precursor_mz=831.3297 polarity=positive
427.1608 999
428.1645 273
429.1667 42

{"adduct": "[2M+Na]+", "formula": "C22H23F3N2O2", "instrument": "Bruker timsTOF Pro 2", "collision_energy": "60 eV", "ccs": "283.4"}
